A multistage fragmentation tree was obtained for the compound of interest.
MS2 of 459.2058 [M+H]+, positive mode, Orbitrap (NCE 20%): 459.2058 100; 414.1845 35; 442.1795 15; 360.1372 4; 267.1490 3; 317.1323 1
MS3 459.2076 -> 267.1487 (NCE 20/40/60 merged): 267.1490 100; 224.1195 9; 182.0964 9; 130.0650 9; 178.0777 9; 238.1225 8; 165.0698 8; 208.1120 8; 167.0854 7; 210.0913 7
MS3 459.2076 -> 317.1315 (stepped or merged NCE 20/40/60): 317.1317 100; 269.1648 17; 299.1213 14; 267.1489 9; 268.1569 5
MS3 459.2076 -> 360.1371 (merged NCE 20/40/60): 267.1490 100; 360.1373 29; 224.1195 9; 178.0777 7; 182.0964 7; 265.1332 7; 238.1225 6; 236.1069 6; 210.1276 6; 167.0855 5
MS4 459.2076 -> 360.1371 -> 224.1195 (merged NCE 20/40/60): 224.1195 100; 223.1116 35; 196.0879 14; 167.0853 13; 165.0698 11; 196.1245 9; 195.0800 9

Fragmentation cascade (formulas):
C23H31N4O4S+ -(C5H9NO)-> C18H22N3O3S+
Q: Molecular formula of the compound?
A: C23H30N4O4S
Q: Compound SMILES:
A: c1(S(=O)(=O)N2CCC(C(N)=O)CC2)cc(-c2nn(C)c(=O)c3c2CCCC3)ccc1CC
